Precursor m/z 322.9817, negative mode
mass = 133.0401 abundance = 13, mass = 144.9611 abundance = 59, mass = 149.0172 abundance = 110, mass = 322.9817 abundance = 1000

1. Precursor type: [M-H]-
2. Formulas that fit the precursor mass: C14H10Cl2N2OS (-0.3 ppm), C12H8F4O2S2 (-3.7 ppm), C8H5F5O8 (-4.6 ppm); 53 CHNOPSFCl formulas within 5 ppm
3. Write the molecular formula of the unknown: C14H10Cl2N2OS
4. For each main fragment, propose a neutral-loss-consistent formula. 149.0172 C7H5N2S-, 144.9611 C6H3Cl2-
5. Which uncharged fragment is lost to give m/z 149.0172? C7H4Cl2O
6. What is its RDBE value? 10
7. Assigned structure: Cc1sc(NC(=O)c2ccc(Cl)cc2Cl)c(C#N)c1C
8. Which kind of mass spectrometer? Orbitrap ID-X
9. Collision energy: NCE 20/45/60 merged
